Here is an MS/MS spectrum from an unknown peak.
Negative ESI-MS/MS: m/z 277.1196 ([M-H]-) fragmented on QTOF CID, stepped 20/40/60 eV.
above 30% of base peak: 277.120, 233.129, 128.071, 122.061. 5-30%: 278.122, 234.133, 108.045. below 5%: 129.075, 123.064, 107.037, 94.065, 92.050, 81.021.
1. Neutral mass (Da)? 278.1267
2. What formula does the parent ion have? C14H17N2O4-
3. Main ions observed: 233.129 C13H17N2O2-; 128.071 C6H10NO2-; 122.061 C7H8NO-; 108.045 C6H6NO-
4. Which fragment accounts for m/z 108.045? C6H6NO-
5. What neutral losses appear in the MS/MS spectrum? CO2 (carbon dioxide) to 233.129
6. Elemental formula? C14H18N2O4
7. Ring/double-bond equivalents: 7
8. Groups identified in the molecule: carboxylic acid, amide, pyridine, piperidine
9. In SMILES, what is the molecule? Cc1cccn(CC(=O)N2CCCC(C(=O)O)C2)c1=O
10. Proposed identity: 1-[2-(3-methyl-2-oxo-1,2-dihydropyridin-1-yl)acetyl]piperidine-3-carboxylic acid
